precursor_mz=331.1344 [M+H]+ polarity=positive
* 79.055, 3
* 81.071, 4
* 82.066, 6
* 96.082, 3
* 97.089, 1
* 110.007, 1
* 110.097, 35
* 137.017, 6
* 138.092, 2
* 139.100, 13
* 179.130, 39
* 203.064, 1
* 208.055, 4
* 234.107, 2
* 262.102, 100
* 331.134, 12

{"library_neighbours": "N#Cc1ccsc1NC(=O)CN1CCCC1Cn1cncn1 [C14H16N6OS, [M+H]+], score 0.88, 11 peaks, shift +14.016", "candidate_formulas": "C15H18N6OS (+2.6 ppm), C11H26N2O5S2 (-3.6 ppm), C12H22N6OS2 (-7.7 ppm); 62 CHNOPSFCl formulas within 10 ppm", "formula": "C15H18N6OS", "fragments": "262.102 C13H16N3OS+; 208.055 C9H10N3OS+; 179.130 C9H15N4+; 137.017 C6H5N2S+; 110.097 C7H12N+; 82.066 C5H8N+; 81.071 C6H9+", "smiles": "N#Cc1ccsc1NC(=O)CN1CCCCC1Cn1cncn1", "instrument": "Bruker timsTOF Pro 2", "collision_energy": "stepped 20/40/60 eV", "ccs": "174.6"}
